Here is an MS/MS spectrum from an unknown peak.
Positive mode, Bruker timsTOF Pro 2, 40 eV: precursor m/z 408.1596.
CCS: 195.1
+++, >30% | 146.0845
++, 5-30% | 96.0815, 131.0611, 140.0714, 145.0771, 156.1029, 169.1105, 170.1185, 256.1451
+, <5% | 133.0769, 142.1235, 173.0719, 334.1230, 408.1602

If [M+H]+ is correct, the neutral compound is 408.1596 - 1.0073 = 407.1523 Da.
Taking C19H25N3O5S from the 136 candidates at 10 ppm (+2.0 ppm error, RDBE 9).
MS2 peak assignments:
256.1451 C15H18N3O+, loss of C4H8O4S
170.1185 C9H16NO2+, loss of C10H10N2O3S
169.1105 C9H15NO2+, loss of C10H11N2O3S
156.1029 C8H14NO2+, loss of C11H12N2O3S
146.0845 C9H10N2+, loss of C10H16NO5S
145.0771 C9H9N2+, loss of C10H17NO5S
140.0714 C7H10NO2+, loss of C12H16N2O3S
131.0611 C8H7N2+, loss of C11H19NO5S
96.0815 C6H10N+, loss of C13H16N2O5S
Substructures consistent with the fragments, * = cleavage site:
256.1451 *Cc1nc2ccccc2n1CC(=O)N1CCCCC1*
156.1029 *N1CCCCC1C(=O)OCC
146.0845 *Cc1nc2ccccc2n1C*
145.0771 *Cc1nc2ccccc2n1C*
On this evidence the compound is ethyl 1-{2-[2-(methanesulfonylmethyl)-1H-1,3-benzodiazol-1-yl]acetyl}piperidine-2-carboxylate (C19H25N3O5S), SMILES CCOC(=O)C1CCCCN1C(=O)Cn1c(CS(C)(=O)=O)nc2ccccc21.
